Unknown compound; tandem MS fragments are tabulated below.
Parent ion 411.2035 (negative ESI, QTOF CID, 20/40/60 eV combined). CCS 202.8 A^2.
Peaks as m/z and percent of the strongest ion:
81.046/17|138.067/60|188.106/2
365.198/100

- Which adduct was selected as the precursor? [M+HCOO]-
- Provide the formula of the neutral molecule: C21H26N4O2
- Structure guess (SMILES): C(c1ccccc1)C1CC1CC(=O)N1CC(N(C)C(=O)c2cc(C)n[nH]2)C1
